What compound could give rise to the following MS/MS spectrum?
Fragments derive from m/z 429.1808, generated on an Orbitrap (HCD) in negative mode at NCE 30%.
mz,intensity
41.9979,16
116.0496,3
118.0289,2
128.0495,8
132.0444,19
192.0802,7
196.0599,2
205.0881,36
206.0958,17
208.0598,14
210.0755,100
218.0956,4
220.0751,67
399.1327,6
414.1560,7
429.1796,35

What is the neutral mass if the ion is [M-H]-? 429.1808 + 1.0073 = 430.1881 Da.
Mass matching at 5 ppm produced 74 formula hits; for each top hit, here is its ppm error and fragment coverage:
C14H26F4N8OS -1.3 ppm, 79%
C16H24F2N8O4 -1.8 ppm, 65%
C24H28F2N2OS -2.2 ppm, 96%
C26H26N2O4 -2.7 ppm, 100%
The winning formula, C26H26N2O4, shows a -2.7 ppm deviation and RDBE 15.
Reading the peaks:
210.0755 C10H12NO4-, loss of C16H13N
208.0598 C10H10NO4-, loss of C16H15N
206.0958 C15H12N-, loss of C11H13NO4
132.0444 C8H6NO-, loss of C18H19NO3
41.9979 CNO-, loss of C25H25NO3; cyanate
Structural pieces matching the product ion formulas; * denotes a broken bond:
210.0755 *NC(=O)c1cc(OC)c(OC)c(OC)c1
208.0598 *NC(=O)c1cc(OC)c(OC)c(OC)c1
206.0958 *C(c1ccccc1)c1c[nH]c2ccccc12
Compound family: Indoles and derivatives
The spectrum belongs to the C26H26N2O4 compound COc1cc(C(=O)NCC(c2ccccc2)c2c[nH]c3ccccc23)cc(OC)c1OC.
